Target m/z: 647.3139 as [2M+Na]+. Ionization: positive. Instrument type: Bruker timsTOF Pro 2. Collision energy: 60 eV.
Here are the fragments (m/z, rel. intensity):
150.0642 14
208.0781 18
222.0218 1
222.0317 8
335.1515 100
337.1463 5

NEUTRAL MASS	312.1620
FORMULA	C14H24N4O2S
PRECURSOR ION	C28H48N8NaO4S2+
SMILES	COCCn1cnnc1SCC(=O)N1C(C)CCCC1C
